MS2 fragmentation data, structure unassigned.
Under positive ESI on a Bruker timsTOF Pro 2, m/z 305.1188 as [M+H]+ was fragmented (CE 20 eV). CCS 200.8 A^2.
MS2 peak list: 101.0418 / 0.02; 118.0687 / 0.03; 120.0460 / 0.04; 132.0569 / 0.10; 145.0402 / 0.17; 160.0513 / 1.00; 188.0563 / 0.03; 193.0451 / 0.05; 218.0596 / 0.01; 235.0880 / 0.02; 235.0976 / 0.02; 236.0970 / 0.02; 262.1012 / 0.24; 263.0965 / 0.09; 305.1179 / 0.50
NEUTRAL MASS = 304.1106
PRECURSOR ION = C13H17N6OS+
FORMULA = C13H16N6OS
RDBE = 9
SMILES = Nc1nnnn1-c1cccc(C(=O)N2CCCSCC2)c1
NAME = 1-[3-(1,4-thiazepane-4-carbonyl)phenyl]-1H-1,2,3,4-tetrazol-5-amine
